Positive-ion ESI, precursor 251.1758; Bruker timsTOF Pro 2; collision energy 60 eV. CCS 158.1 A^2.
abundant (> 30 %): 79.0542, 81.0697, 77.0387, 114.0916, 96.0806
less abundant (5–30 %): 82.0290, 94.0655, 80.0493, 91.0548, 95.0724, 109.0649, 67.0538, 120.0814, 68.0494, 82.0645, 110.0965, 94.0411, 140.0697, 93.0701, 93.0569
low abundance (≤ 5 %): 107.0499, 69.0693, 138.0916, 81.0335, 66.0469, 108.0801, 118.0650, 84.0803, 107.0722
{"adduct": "[M+H]+", "formula": "C14H22N2O2", "smiles": "O=C(C1CC12CCNCC2)N1CC2CCC(C1)O2", "name": "3-{6-azaspiro[2.5]octane-1-carbonyl}-8-oxa-3-azabicyclo[3.2.1]octane"}
